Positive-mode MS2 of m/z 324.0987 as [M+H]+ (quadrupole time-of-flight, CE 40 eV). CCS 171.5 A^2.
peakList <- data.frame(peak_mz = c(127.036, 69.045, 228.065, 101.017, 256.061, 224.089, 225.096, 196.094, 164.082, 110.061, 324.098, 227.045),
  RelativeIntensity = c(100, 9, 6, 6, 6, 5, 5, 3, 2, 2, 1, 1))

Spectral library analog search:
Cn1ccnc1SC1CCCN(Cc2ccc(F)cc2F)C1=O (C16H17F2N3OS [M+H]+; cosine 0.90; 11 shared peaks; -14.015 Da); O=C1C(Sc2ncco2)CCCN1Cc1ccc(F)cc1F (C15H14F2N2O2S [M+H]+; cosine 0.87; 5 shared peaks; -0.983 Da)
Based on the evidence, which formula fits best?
C15H15F2N3OS
Fragment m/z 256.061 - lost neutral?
C3H4N2
Best-matching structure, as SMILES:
O=C1C(Sc2ncc[nH]2)CCCN1Cc1ccc(F)cc1F
